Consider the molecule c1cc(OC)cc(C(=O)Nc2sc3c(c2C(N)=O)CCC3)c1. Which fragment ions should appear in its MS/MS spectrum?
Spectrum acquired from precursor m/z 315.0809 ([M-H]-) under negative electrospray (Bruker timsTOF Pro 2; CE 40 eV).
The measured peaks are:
# large, > 30 %
137.0306; 111.0275; 136.0231
# medium, 5–30 %
282.0472; 164.0169; 180.0353; 297.0711
# small, ≤ 5 %
150.0543; 272.0756; 167.0164; 138.0392; 254.0511; 107.0531; 164.0220
Collision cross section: 176.2
